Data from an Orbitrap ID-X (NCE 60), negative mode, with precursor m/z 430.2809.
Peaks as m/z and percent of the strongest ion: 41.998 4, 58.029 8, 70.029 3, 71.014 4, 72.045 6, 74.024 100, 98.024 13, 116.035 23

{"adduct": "[M-H]-", "formula": "C22H41NO7", "name": "Fumifungin", "smiles": "CCCCCCC(O)CCCCCCC=CC(O)C(OC(C)=O)C(O)C(N)C(=O)O"}
